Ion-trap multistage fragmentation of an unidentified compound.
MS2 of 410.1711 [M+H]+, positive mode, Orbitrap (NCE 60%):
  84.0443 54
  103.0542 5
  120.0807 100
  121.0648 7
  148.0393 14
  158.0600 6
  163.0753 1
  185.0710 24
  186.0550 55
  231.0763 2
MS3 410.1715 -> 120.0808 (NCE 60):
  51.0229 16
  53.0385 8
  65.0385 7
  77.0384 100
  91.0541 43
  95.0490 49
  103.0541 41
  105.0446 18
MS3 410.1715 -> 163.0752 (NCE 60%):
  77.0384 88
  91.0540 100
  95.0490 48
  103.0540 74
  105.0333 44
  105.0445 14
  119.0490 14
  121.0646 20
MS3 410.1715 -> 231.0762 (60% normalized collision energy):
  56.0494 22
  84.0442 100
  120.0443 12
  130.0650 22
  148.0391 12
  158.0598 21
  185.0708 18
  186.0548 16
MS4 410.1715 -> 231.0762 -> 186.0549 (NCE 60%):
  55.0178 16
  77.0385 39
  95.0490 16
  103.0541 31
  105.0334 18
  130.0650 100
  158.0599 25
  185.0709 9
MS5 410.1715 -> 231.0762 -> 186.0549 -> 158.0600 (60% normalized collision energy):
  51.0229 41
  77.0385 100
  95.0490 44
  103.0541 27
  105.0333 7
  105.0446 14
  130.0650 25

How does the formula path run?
C22H24N3O5+ -(C14H14N2O5)-> C8H10N+
C22H24N3O5+ -(C12H13N3O3)-> C10H11O2+
C22H24N3O5+ -(C10H13NO2)-> C12H11N2O3+ -(CH3NO)-> C11H8NO2+ -(CO)-> C10H8NO+
Q: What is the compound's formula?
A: C22H23N3O5
Q: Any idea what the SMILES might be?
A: COC(=O)C(Cc1ccccc1)NC(=O)CCC1NC(=O)c2ccccc2NC1=O
